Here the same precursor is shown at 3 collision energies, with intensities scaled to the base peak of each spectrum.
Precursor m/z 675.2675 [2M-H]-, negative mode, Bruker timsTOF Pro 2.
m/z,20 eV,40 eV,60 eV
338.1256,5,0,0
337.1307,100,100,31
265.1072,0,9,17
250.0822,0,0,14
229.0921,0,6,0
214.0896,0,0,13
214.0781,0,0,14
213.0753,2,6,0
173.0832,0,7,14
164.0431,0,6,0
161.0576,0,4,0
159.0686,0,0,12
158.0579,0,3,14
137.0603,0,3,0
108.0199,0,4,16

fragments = 337.1307 C18H17N4O3-; 173.0832 C9H9N4-; 159.0686 C8H7N4-
formula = C18H18N4O3
smiles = COc1ccc(OC(C)C(=O)Nc2cccc(-c3nnc[nH]3)c2)cc1
